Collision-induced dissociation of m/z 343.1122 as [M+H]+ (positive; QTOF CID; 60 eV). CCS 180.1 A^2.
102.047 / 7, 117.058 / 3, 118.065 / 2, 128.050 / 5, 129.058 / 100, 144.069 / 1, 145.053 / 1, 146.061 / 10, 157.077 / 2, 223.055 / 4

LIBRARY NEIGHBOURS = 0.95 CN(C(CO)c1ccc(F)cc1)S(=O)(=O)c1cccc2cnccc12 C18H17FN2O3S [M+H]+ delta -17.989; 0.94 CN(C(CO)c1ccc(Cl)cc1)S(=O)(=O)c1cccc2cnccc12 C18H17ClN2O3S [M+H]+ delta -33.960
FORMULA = C18H18N2O3S
GROUPS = alcohol, sulfonamide, benzene ring, pyridine
NAME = N-(2-hydroxy-1-phenylethyl)-N-methylisoquinoline-5-sulfonamide
SMILES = CN(C(CO)c1ccccc1)S(=O)(=O)c1cccc2cnccc12
